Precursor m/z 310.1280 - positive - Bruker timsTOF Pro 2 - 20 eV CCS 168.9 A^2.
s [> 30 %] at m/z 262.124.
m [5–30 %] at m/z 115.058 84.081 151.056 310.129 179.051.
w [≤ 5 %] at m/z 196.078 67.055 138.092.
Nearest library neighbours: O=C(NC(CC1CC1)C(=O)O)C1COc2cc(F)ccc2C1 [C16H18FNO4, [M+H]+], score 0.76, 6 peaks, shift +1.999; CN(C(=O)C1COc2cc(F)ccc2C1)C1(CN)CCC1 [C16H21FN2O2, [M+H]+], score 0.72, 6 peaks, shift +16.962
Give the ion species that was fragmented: [M+H]+
Calculate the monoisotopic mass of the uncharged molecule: 309.1199
Candidate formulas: C9H20FN7S2 (+0.5 ppm), C13H21F2NO3S (-1.0 ppm), C14H14F3N5 (+1.9 ppm), C16H20FNO2S (+2.7 ppm), C8H16F5N5O2 (-5.5 ppm); 32 CHNOPSFCl formulas within 10 ppm
From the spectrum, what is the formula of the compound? C16H20FNO2S
Can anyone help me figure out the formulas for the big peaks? 262.124 C15H17FNO2+, 115.058 C6H11S+, 84.081 C5H10N+
Losses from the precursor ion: CH4S (methanethiol) to 262.124
Structure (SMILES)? CSC1(CNC(=O)C2COc3cc(F)ccc3C2)CCC1
